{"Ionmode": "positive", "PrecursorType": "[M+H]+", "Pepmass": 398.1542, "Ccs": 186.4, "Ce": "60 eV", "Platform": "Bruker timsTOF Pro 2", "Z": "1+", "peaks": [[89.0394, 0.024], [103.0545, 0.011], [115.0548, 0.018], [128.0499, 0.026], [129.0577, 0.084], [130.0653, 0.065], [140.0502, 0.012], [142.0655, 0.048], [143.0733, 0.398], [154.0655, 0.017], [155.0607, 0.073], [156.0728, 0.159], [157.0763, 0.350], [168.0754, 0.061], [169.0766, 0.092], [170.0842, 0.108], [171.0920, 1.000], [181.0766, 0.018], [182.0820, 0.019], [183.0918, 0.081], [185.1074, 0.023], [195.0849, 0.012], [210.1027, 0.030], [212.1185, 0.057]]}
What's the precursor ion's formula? C21H24N3O3S+. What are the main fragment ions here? 212.1185 C13H14N3+, 183.0918 C12H11N2+, 171.0920 C11H11N2+, 169.0766 C11H9N2+, 157.0763 C10H9N2+, 155.0607 C10H7N2+, 130.0653 C9H8N+, 129.0577 C9H7N+. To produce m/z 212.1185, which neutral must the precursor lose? C8H10O3S. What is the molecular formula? C21H23N3O3S. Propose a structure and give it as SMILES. COCc1cccc(S(=O)(=O)N2CCN(c3cncc4ccccc34)CC2)c1.
